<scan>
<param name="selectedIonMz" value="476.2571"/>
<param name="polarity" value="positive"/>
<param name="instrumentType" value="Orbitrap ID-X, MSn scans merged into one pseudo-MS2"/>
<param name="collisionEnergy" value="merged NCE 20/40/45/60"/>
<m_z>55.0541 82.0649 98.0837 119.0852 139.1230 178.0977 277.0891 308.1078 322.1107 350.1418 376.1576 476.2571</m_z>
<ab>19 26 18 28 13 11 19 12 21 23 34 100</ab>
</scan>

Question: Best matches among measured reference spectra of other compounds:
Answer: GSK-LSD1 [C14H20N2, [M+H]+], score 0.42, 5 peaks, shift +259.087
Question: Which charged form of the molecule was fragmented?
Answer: [M+H]+
Question: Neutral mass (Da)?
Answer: 475.2496
Question: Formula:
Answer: C26H30FN7O
Question: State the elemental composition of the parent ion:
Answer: C26H31FN7O+
Question: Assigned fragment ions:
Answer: 376.1576 C21H19FN5O+; 119.0852 C9H11+; 82.0649 C5H8N+
Question: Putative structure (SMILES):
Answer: N1(C)CCN(C2CCN(c3cnc4c(-c5ccnc6cc(F)c(OC)cc56)cnn4c3)CC2)CC1
Question: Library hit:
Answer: ALK2-IN-4
